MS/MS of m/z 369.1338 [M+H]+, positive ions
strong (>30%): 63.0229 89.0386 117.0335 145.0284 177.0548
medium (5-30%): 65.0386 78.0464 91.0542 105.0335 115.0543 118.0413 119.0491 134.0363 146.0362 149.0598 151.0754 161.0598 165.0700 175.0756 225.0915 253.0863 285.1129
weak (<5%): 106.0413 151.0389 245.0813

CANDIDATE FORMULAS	C14H25F5OS2 (-0.5 ppm), C21H20O6 (+1.5 ppm), C19H22F2O3S (+2.0 ppm), C16H21ClN4O4 (+3.8 ppm), C13H23F2N4O2PS (+4.8 ppm); 53 CHNOPSFCl formulas within 5 ppm
FORMULA	C21H20O6
FRAGMENTS	177.0548 C10H9O3+, 145.0284 C9H5O2+, 117.0335 C8H5O+, 89.0386 C7H5+, 63.0229 C5H3+
RDBE	12
CLASS	Phenylpropanoids and polyketides > Diarylheptanoids > Linear diarylheptanoids
NP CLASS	Shikimates and Phenylpropanoids; Diarylheptanoids; Linear diarylheptanoids
GROUPS	ketone, phenol, methoxy, benzene ring
SMILES	COc1cc(C=CC(=O)CC(=O)C=Cc2ccc(O)c(OC)c2)ccc1O
NAME	curcumin
MAIN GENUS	Curcuma
INSTRUMENT	Orbitrap ID-X, MSn scans merged into one pseudo-MS2
COLLISION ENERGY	stepped or merged NCE 15/20/30/40/60
